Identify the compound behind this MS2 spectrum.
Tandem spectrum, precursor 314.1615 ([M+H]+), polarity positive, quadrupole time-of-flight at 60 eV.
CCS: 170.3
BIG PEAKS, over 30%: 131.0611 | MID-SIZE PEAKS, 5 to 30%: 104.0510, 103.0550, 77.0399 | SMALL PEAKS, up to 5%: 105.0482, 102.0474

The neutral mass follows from [M+H]+ as 314.1615 - 1.0073 = 313.1542 Da.
Elemental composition C16H19N5O2 (+1.1 ppm, RDBE 10), picked from 26 formulas within 10 ppm.
Can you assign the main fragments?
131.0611 C8H7N2+, loss of C8H13N3O2
77.0399 C6H5+, loss of C10H15N5O2; phenyl
Solution: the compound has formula C16H19N5O2 and SMILES Cc1noc(C2CCC(CNCc3cccc4cn[nH]c34)O2)n1.
